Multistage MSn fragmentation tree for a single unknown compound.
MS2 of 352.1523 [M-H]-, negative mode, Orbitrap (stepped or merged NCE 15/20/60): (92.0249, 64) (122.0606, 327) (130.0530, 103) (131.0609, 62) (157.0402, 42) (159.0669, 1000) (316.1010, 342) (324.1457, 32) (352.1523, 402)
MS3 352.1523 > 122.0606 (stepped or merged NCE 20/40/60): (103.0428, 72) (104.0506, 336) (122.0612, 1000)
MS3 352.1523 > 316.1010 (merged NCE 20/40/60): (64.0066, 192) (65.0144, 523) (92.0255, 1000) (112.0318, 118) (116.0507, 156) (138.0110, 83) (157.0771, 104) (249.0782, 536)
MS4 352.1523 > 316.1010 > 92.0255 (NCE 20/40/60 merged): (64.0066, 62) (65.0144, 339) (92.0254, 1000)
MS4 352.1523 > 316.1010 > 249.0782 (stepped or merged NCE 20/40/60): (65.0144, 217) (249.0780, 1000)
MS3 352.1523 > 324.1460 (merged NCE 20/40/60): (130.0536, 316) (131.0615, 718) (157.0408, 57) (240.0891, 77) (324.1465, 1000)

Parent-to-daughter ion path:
C17H18N7O2- -(C10H10N6O)-> C7H8NO-
C17H18N7O2- -(N2)-> C17H18N5O2-
formula	C17H19N7O2
smiles	n1(-c2ccc(CC(=O)Nc3cnn(CC4CCCO4)c3)cc2)cnnn1
